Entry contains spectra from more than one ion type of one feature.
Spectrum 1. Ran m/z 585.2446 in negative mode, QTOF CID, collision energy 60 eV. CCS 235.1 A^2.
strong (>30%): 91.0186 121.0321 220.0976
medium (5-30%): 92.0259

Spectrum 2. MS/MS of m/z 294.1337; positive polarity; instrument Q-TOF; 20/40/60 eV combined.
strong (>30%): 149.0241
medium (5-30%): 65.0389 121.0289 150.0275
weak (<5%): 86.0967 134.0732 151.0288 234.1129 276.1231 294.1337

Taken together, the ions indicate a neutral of 293.1259 from 585.2446 as [2M-H]-, 293.1264 from 294.1337 as [M+H]+.
FORMULA: C15H19NO5
FRAGMENTS: from the [M+H]+ precursor, 276.1231 C15H18NO4+; 149.0241 C8H5O3+; 121.0289 C7H5O2+; 86.0967 C5H12N+; 65.0389 C5H5+
SMILES: CC(C)CN(CCC(=O)O)C(=O)c1cccc2c1OCO2
